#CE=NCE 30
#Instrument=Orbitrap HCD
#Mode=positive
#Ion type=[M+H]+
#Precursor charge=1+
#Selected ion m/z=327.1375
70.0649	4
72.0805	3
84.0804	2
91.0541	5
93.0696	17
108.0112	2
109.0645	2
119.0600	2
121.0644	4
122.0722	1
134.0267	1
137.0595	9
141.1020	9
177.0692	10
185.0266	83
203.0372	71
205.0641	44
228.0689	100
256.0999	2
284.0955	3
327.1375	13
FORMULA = C15H22N2O4S
SMILES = COc1ccc(C)cc1S(=O)(=O)N(C)CC(=O)N1CCCC1
